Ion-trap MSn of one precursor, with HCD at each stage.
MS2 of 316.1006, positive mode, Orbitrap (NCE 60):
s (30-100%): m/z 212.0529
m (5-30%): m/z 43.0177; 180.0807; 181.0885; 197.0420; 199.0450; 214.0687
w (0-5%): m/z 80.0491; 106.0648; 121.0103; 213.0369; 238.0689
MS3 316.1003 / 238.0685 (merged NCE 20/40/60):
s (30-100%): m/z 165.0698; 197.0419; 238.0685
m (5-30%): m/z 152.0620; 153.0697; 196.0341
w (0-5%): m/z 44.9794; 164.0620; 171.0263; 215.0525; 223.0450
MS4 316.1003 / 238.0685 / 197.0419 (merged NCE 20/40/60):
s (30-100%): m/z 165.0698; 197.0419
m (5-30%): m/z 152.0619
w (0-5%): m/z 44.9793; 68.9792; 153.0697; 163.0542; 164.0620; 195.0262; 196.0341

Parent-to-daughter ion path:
C17H18NO3S+, minus C2H6O3 gives C15H12NS+, minus C2H3N gives C13H9S+
The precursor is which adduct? [M+H]+. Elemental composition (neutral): C17H17NO3S. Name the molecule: 2-{[4-(acetylamino)phenyl]sulfanyl}benzyl acetate. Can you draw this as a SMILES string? CC(=O)Nc1ccc(Sc2ccccc2COC(C)=O)cc1.
